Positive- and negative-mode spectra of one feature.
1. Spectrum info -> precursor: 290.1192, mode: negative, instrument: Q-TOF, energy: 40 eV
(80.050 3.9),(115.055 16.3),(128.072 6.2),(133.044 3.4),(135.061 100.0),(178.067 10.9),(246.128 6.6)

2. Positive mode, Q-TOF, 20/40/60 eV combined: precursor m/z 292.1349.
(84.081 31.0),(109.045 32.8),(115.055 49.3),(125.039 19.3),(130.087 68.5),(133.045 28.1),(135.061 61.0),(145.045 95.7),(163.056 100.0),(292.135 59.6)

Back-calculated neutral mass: 291.1265 from 290.1192 as [M-H]-; 291.1276 from 292.1349 as [M+H]+.
Empirical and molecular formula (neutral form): C16H18FNO3
Main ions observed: from the [M-H]- precursor, 246.128 C15H17FNO-, 178.067 C10H9FNO-, 135.061 C9H8F-, 128.072 C6H10NO2-, 115.055 C9H7-
Top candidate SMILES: CC1(C(=O)O)CCN(C(=O)C2CC2c2cccc(F)c2)C1
